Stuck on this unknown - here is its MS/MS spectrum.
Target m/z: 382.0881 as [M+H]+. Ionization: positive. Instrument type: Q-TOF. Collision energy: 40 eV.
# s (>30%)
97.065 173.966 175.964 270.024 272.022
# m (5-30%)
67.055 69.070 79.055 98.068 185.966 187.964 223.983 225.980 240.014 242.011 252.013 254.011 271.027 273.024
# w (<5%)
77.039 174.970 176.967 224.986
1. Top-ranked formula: C15H20BrN5O2
2. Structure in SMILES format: CC(C)c1noc(C(Nc2ncc(Br)cn2)C2CCOCC2)n1
